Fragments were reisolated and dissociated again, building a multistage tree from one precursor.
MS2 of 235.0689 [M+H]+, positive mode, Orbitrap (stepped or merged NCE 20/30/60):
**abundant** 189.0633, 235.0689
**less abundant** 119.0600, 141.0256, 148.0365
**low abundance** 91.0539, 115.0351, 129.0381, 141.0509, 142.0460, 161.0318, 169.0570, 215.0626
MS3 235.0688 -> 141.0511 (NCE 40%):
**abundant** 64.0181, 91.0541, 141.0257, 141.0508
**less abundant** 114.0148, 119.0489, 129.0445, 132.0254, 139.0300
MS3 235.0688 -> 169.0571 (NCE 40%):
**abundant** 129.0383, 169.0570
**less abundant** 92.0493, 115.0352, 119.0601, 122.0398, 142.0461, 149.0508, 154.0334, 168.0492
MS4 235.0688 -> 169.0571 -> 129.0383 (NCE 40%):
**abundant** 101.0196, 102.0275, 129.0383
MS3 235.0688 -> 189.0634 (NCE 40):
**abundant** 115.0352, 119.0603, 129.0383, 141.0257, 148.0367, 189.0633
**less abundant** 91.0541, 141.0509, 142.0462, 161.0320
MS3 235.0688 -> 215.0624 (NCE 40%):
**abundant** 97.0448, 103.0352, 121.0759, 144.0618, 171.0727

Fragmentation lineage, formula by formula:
C9H10F3N2O2+ -(CH3FO2)-> C8H7F2N2+ -(C2H2N)-> C6H5F2N+
C9H10F3N2O2+ -(CH2O2)-> C8H8F3N2+
C9H10F3N2O2+ -(FH)-> C9H9F2N2O2+
FORMULA: C9H9F3N2O2
SMILES: O=C(O)Cn1nc(C(F)(F)F)c2c1CCC2
